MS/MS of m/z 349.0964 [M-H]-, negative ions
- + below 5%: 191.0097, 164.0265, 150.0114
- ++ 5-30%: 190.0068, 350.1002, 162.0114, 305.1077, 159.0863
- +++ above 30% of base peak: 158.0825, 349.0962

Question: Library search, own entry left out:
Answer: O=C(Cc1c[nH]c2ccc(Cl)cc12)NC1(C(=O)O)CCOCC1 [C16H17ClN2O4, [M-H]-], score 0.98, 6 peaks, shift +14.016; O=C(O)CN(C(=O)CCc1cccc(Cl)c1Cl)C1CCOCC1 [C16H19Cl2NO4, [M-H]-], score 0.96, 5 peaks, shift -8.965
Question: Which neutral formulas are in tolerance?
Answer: C17H19ClN2O4 (+1.0 ppm), C15H18N4O4S (-3.4 ppm), C15H24ClO5P (-3.7 ppm), C18H17F3N2S (-7.9 ppm), C12H15N8O3P (+9.1 ppm); 104 CHNOPSFCl formulas within 10 ppm
Question: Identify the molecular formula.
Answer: C17H19ClN2O4
Question: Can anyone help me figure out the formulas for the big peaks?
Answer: 190.0068 C10H5ClNO-; 162.0114 C9H5ClN-; 158.0825 C7H12NO3-
Question: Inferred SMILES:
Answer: O=C(Cc1c[nH]c2ccc(Cl)cc12)NC(C(=O)O)C1CCCOC1
Question: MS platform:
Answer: Bruker timsTOF Pro 2
Question: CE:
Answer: 20/40/60 eV combined
Question: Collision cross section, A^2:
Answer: 188.2
